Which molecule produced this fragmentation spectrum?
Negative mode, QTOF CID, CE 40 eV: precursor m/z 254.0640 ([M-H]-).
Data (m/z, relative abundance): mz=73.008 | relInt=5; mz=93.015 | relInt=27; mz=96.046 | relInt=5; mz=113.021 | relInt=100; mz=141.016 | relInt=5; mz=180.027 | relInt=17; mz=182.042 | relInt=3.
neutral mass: 255.0707
precursor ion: C12H10F2NO3-
fragments: 180.027 C9H4F2NO-; 113.021 C6H3F2-; 93.015 C6H2F-
neutral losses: C3H6O2 (C3H6O2 (methyl acetate or propionic acid)) to 180.027
formula: C12H11F2NO3
rdbe: 7
groups: carboxylic acid; amide; benzene ring; pyrrolidine; aryl fluoride
smiles: O=C(O)C1CCCN1C(=O)c1ccc(F)c(F)c1
name: (2R)-1-(3,4-difluorobenzoyl)pyrrolidine-2-carboxylic acid
